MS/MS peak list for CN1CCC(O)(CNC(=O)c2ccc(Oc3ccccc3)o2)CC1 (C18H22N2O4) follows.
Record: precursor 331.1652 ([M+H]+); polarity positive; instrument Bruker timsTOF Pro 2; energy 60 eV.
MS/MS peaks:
tall [over 30%]:
77.039, 187.040, 131.050, 103.054
medium [5 to 30%]:
110.097, 94.066
CCS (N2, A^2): 187.9
